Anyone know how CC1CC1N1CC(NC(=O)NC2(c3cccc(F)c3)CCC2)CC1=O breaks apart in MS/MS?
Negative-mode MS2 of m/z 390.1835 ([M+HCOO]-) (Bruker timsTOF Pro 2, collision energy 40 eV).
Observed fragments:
270.158 ... 7%
218.103 ... 13%
217.088 ... 10%
207.099 ... 12%
207.094 ... 80%
201.092 ... 10%
179.062 ... 13%
136.076 ... 100%
95.031 ... 30%
